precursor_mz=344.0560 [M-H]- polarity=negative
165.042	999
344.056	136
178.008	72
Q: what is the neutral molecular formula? C15H12ClN5O3
Give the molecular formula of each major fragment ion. 178.008 C9H5ClNO-, 165.042 C6H5N4O2-
Compound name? N-[1-(carbamoylmethyl)-1H-pyrazol-3-yl]-3-(3-chlorophenyl)-1,2-oxazole-5-carboxamide
Putative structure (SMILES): c1cc(NC(=O)c2cc(-c3cccc(Cl)c3)no2)nn1CC(N)=O
Instrument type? Bruker timsTOF Pro 2
Energy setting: 20 eV
Collision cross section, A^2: 187.5
